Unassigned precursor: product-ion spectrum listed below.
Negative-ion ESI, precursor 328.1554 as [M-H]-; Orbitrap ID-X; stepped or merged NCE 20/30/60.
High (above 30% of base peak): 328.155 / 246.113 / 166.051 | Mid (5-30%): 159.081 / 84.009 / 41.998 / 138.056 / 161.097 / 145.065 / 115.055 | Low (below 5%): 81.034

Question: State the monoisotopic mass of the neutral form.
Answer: 329.1627
Question: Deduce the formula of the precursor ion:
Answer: C19H22NO4-
Question: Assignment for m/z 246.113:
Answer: C14H16NO3-
Question: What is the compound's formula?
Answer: C19H23NO4
Question: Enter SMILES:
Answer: Cc1ccc(C(O)CNC(=O)C2(c3ccccc3)CCOCC2)o1
